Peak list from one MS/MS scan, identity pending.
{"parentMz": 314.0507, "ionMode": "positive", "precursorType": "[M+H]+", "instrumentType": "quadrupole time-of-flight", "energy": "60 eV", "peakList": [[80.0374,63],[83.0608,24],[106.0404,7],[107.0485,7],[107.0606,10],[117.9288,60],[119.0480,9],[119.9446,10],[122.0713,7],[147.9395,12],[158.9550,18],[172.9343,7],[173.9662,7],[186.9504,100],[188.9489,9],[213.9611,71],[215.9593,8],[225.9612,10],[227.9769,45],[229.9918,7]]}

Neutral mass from [M+H]+: 314.0507 - 1.0073 = 313.0434 Da.
Elemental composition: C12H16BrN3O2, +2.7 ppm, RDBE 6.
Observed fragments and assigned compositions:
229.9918 C7H9BrN3O+, loss of C5H8O
227.9769 C7H7BrN3O+, loss of C5H10O
225.9612 C7H5BrN3O+, loss of C5H12O
213.9611 C6H5BrN3O+, loss of C6H12O
186.9504 C5H4BrN2O+, loss of C7H13NO
173.9662 C4H5BrN3+, loss of C8H12O2
158.9550 C4H4BrN2+, loss of C8H13NO2
83.0608 C4H7N2+, loss of C8H10BrNO2
80.0374 C4H4N2+, loss of C8H13BrNO2
Suggested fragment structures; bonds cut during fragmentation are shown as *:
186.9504 *c1ncc(Br)c(OC)n1
158.9550 *c1ncc(Br)c(*)n1
Pretty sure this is COc1nc(N2CCOC(C3CC3)C2)ncc1Br - formula checks out as C12H16BrN3O2.
